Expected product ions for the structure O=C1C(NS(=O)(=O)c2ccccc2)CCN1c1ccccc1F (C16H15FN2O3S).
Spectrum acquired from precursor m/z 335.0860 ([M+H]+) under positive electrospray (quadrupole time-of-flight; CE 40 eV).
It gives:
124.0566, 100
125.0064, 98
77.0399, 53
97.0116, 35
141.0010, 5
123.0482, 5
123.0271, 4
122.0411, 4
150.0719, 3
178.0666, 3
111.0483, 2
Collision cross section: 173.3
